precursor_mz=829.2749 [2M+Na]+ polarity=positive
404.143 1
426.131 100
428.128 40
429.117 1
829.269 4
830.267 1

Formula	C19H22ClN5O3
Instrument	Bruker timsTOF Pro 2
Collision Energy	stepped 20/40/60 eV
Ccs	266.2
